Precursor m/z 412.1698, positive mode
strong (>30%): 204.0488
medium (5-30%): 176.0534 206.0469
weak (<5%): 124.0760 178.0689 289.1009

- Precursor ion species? [M+H]+
- What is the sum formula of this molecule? C22H25N3O3S
- Main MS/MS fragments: 204.0488 C11H10NOS+, 176.0534 C10H10NS+
- Annotated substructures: amide; methoxy; benzene ring; pyridine; thiophene
- Candidate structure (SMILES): CCN(CC(=O)Nc1cccc(OC)c1)C(=O)c1sc2nc(C)cc(C)c2c1C
- Which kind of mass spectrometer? Bruker timsTOF Pro 2
- Energy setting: 40 eV
- Collision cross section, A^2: 199.3
